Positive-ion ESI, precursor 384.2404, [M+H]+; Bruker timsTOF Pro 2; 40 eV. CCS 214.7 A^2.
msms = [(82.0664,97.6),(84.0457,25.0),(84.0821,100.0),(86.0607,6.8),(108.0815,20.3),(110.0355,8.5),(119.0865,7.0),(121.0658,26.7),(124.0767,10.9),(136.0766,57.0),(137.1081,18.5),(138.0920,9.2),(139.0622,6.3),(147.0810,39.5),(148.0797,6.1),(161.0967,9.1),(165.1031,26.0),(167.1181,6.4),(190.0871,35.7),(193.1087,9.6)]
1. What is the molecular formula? C21H29N5O2
2. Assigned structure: Cc1ccc(OC2CCN(C(=O)c3nnn(C4CCNCC4)c3C)CC2)cc1
3. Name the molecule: 4-{5-methyl-4-[4-(4-methylphenoxy)piperidine-1-carbonyl]-1H-1,2,3-triazol-1-yl}piperidine
